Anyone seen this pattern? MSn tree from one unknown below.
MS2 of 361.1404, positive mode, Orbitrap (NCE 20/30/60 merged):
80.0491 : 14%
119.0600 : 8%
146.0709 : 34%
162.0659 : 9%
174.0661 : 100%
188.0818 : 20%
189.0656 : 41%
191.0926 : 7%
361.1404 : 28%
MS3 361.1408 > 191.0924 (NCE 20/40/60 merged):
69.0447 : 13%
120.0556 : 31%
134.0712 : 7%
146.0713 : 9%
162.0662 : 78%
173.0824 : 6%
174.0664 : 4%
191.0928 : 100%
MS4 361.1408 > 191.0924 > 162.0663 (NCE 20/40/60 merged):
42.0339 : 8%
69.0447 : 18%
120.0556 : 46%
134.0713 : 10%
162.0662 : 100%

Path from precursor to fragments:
C19H17N6O2+ -(C10H6N2O)-> C9H11N4O+ -(CH3N)-> C8H8N3O+
{"adduct": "[M+H]+", "formula": "C19H16N6O2", "smiles": "O=C(c1cc(-c2ccccc2)n[nH]1)N1CCc2nc3cc[nH]n3c(=O)c2C1"}
